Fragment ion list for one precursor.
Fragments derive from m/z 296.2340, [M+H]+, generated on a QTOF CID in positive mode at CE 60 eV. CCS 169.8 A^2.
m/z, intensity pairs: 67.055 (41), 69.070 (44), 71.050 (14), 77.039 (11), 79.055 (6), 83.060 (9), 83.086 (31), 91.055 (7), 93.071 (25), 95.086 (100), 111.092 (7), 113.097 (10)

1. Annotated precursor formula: C16H30N3O2+
2. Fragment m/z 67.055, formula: C5H7+
3. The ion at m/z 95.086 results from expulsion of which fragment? C9H19N3O2
4. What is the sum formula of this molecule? C16H29N3O2
5. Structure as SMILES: CCC1(C(=O)N2CCN(C3CCNC3)CC2)CCOCC1
